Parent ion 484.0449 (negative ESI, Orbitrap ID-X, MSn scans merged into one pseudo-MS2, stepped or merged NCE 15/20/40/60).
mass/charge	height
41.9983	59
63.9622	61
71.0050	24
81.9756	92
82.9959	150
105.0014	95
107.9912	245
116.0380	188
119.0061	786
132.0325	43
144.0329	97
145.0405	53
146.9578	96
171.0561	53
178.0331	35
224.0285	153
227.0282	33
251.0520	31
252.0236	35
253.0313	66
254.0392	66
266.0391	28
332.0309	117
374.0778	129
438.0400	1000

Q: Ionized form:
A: [M+HCOO]-
Q: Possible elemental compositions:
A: C18H15F2N3O4S2 (-1.2 ppm), C13H24ClFNO6PS2 (+2.7 ppm), C20H17Cl2F2N3S (-4.9 ppm); 158 CHNOPSFCl formulas within 5 ppm
Q: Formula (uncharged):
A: C18H15F2N3O4S2
Q: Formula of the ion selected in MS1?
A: C19H16F2N3O6S2-
Q: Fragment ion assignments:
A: 438.0400 C18H14F2N3O4S2-; 119.0061 C3HF2N2O-; 107.9912 C5H2NS-
Q: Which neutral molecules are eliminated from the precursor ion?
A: CH2O2 (formic acid from the adduct) to 438.0400
Q: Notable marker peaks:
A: 41.9983 = cyanate
Q: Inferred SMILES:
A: C1(NC(=O)c2ccc(-c3noc(C(F)F)n3)cc2)CC(C)S(=O)(=O)c2sccc21
